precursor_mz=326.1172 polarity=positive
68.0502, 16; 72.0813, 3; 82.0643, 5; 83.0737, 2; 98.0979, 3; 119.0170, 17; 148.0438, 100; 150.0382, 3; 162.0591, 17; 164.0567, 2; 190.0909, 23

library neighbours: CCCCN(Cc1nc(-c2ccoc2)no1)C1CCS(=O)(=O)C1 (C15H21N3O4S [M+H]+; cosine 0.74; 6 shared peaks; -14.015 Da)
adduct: [M+H]+
candidate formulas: C14H16F5NO2 (-0.6 ppm), C14H19N3O4S (+0.9 ppm), C7H16F5N7S (-2.7 ppm), C15H15N7S (-3.2 ppm); 56 CHNOPSFCl formulas within 10 ppm
formula: C14H19N3O4S
fragments: 190.0909 C8H16NO2S+; 162.0591 C6H12NO2S+; 148.0438 C5H10NO2S+; 119.0170 C4H7O2S+; 68.0502 C4H6N+
groups: sulfone, tertiary amine, furan
smiles: C1C(N(CCC)Cc2nc(-c3ccoc3)no2)CCS1(=O)=O
name: 3-({[3-(furan-3-yl)-1,2,4-oxadiazol-5-yl]methyl}(propyl)amino)-1lambda6-thiolane-1,1-dione
instrument: Bruker timsTOF Pro 2
collision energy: 60 eV
ccs: 174.0
